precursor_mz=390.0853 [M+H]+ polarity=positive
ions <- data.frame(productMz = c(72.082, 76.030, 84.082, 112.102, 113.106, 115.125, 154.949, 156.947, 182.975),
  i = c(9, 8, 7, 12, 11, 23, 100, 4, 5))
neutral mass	389.0773
formula	C15H24BrN3O2S
precursor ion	C15H25BrN3O2S+
smiles	CCN1CCN(C(C)CNS(=O)(=O)c2ccc(Br)cc2)CC1
instrument	Bruker timsTOF Pro 2
collision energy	60 eV
ccs	179.7
